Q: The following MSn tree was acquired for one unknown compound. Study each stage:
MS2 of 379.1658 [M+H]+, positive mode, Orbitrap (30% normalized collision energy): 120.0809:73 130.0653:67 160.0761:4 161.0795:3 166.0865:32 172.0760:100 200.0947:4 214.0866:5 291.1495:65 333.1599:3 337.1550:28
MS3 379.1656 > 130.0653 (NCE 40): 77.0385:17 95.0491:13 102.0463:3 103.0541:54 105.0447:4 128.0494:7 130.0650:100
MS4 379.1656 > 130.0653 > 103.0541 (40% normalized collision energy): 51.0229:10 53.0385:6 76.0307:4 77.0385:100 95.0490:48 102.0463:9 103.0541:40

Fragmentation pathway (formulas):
C22H23N2O4+ -(C13H15NO4)-> C9H8N+ -(CHN)-> C8H7+
Which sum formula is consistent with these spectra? C22H22N2O4. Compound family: Amino acids, peptides, and analogues. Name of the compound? EiM08-13451. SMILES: O=C(O)C(Cc1ccccc1)NC(=O)CCn1cc(C(C)=O)c2ccccc21.
